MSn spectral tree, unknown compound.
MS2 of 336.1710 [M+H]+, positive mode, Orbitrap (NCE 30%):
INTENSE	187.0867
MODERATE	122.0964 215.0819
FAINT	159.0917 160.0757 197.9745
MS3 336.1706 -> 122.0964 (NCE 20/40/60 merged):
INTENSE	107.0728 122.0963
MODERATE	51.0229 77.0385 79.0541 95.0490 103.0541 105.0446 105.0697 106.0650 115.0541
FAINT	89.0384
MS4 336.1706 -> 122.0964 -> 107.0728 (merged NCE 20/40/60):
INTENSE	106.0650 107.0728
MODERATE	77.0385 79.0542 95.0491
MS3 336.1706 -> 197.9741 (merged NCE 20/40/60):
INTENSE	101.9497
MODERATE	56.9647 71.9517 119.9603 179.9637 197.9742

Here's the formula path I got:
C20H22N3O2+ -(C12H10N2O2)-> C8H12N+ -(CH3)-> C7H9N+
- Elemental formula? C20H21N3O2
- Structure, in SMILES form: Cc1ccc(-c2cc(=O)n(CC(=O)Nc3ccc(C)c(C)c3)[nH]2)cc1
- Which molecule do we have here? N-(3,4-DIMETHYLPHENYL)-2-[3-(4-METHYLPHENYL)-5-OXO-2,5-DIHYDRO-1H-PYRAZOL-1-YL]ACETAMIDE
